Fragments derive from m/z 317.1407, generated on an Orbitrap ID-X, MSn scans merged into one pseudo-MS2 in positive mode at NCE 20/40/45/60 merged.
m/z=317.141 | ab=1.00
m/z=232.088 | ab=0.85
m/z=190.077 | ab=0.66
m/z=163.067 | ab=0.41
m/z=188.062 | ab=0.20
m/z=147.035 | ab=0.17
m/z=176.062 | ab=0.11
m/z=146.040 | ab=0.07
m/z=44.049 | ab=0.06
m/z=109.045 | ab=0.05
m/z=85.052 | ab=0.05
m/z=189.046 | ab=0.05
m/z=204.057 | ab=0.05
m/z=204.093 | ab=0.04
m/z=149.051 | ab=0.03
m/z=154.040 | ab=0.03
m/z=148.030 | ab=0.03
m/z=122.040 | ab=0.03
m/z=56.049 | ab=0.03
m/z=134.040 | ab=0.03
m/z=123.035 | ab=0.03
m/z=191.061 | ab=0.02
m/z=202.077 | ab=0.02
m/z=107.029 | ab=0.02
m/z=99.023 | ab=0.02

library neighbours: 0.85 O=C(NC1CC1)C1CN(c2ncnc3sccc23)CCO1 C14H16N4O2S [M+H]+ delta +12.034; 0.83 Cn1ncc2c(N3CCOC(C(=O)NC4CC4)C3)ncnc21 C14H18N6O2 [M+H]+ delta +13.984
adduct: [M+H]+
formula: C16H17FN4O2
precursor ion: C16H18FN4O2+
fragments: 232.088 C12H11FN3O+, 190.077 C10H9FN3+, 188.062 C10H7FN3+
groups: amide, benzene ring, morpholine, pyrimidine, aryl fluoride
smiles: O=C(NC1CC1)C1CN(c2ncnc3ccc(F)cc23)CCO1
